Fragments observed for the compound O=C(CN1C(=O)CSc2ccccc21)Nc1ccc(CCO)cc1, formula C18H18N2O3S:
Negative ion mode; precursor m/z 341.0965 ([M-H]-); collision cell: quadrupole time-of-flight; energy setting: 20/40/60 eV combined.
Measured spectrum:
strong (>30%): 341.0968 134.0070 164.0173 136.0228
medium (5-30%): 204.0124 178.0335 136.0768 176.0177 162.0019 144.0459 150.0386 116.0506
weak (<5%): 148.0225 132.0448 131.0382
Ion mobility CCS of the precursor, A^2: 186.4
